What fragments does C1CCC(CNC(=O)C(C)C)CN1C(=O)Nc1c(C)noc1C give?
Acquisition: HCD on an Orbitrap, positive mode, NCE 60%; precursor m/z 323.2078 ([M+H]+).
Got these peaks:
141.103 100
96.081 17
72.081 17
98.097 16
44.050 9
43.054 7
41.039 6
81.070 6
55.054 5
71.049 3
79.054 3
124.076 2
